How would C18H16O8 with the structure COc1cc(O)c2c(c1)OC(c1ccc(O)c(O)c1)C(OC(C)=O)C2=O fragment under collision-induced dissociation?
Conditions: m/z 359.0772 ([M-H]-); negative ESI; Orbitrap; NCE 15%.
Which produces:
Product m/z	int (%)	assignment
165.019	6	C8H5O4-
165.056	3	C9H9O3-
193.014	31	C9H5O5-
195.029	5	C9H7O5-
255.065	6	C15H11O4-
284.031	2	C15H8O6-
289.070	22	C15H13O6-
299.054	38	C16H11O6-
317.065	100	C16H13O7-
341.064	14	C18H13O7-
359.074	9	C18H15O8-
